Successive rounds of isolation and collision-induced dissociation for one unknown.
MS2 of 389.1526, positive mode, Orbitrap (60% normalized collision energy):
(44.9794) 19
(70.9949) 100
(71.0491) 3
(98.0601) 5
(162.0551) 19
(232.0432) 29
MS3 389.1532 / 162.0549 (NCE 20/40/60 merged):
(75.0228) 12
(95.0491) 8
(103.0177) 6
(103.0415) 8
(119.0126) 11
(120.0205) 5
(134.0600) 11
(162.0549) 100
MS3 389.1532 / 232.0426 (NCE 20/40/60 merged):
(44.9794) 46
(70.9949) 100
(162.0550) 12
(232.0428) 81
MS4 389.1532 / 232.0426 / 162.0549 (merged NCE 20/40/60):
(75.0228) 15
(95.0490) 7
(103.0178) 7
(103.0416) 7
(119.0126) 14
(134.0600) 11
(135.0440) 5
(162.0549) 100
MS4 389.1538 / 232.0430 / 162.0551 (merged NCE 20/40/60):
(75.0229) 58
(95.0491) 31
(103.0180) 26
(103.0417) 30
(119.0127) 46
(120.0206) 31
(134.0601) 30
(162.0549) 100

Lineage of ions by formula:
C20H25N2O4S+, minus C8H15NO2 gives C12H10NO2S+
{"adduct": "[M+H]+", "formula": "C20H24N2O4S", "smiles": "COC(=O)c1ccc(-c2nc(CN3CCOC(C4CCCO4)C3)cs2)cc1"}
